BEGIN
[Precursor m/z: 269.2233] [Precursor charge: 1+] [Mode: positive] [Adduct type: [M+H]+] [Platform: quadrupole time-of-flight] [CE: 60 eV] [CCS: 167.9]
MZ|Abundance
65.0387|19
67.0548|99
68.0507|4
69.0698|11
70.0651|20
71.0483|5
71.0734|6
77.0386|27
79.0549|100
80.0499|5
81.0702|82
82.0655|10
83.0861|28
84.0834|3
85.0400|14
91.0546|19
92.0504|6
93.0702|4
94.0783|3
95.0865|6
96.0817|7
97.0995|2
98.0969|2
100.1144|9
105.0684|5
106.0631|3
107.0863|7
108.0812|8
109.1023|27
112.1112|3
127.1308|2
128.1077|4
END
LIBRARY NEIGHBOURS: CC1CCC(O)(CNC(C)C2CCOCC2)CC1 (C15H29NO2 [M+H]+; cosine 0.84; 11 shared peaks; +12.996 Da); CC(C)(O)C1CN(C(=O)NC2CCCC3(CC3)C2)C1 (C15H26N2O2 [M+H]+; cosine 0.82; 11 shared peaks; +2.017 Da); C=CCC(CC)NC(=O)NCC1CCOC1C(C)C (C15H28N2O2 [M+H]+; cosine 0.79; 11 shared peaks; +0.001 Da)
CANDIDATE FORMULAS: C15H28N2O2 (+3.5 ppm), C8H25FN8O (+9.3 ppm), C10H26F2N6 (-10.0 ppm)
FORMULA: C15H28N2O2
PRECURSOR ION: C15H29N2O2+
FRAGMENTS: 81.0702 C6H9+; 79.0549 C6H7+; 67.0548 C5H7+
RDBE: 3
SMILES: O1CCC(CNC(=O)NCC2(CC)CC2)C1C(C)C
